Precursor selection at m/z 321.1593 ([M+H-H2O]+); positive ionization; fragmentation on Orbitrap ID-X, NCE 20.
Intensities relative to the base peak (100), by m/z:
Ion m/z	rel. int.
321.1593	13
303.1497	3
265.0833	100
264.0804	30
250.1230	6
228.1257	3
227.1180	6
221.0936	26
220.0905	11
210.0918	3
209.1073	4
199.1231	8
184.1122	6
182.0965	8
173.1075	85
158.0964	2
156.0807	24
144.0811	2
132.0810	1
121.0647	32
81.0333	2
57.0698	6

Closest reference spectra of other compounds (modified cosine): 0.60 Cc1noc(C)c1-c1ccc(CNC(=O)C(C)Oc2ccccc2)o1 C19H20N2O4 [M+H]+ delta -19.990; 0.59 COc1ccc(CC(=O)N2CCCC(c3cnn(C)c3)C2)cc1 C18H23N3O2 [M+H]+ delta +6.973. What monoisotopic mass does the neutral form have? 338.1630. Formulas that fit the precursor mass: C17H26ClF3O (+0.5 ppm), C20H22N2O3 (-1.3 ppm), C13H22N8OS (-3.4 ppm); 22 CHNOPSFCl formulas within 5 ppm. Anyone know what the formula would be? C20H22N2O3. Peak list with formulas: 227.1180 C14H15N2O+, 209.1073 C14H13N2+, 199.1231 C13H15N2+, 173.1075 C11H13N2+, 156.0807 C11H10N+, 121.0647 C8H9O+. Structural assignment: CC(Oc1ccccc1)C(=O)NCC(O)c1ccc2c(ccn2C)c1.
